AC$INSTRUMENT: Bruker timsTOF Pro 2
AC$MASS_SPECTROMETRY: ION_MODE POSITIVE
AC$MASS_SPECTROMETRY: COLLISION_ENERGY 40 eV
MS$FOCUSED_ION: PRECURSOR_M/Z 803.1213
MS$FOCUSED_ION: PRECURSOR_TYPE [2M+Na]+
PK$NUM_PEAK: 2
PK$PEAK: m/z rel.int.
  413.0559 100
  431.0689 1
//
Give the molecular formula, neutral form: C16H14F4N2O3S
